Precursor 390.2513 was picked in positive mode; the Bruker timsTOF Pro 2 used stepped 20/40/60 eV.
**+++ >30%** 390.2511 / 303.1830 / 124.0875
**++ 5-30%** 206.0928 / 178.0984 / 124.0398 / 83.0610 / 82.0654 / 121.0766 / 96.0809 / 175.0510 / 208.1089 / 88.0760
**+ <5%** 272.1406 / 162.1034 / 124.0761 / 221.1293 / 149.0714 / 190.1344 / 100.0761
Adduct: [M+H]+
Candidate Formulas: C14H33F2N5O5 (-2.4 ppm), C20H31N5O3 (+3.4 ppm), C18H33F2N5S (+4.0 ppm), C25H31N3O (-6.9 ppm), C18H30F3N5O (+9.7 ppm); 28 CHNOPSFCl formulas within 10 ppm
Formula: C20H31N5O3
Smiles: CN1C(=O)CC(C(=O)N2CCC(C)(N3CCOCC3)CC2)C1c1nccn1C
